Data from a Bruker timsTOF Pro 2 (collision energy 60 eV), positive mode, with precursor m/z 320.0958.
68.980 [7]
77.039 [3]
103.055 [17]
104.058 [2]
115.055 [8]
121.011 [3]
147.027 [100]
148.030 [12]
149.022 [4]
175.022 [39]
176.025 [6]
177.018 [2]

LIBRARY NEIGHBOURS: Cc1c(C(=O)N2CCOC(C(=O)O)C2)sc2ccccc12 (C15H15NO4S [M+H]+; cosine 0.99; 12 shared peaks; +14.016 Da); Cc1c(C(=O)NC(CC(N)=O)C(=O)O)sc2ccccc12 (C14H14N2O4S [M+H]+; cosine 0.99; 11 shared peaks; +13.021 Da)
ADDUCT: [M+H]+
NEUTRAL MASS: 319.0878
CANDIDATE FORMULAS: C16H17NO4S (+2.2 ppm), C11H12F3N5O3 (-2.2 ppm), C18H19Cl2N (-2.9 ppm), C11H15ClF5N3 (+3.3 ppm); 59 CHNOPSFCl formulas within 10 ppm
FORMULA: C16H17NO4S
RDBE: 9
NAME: 2-[4-(3-methyl-1-benzothiophene-2-carbonyl)morpholin-2-yl]acetic acid
SMILES: Cc1c(C(=O)N2CCOC(CC(=O)O)C2)sc2ccccc12
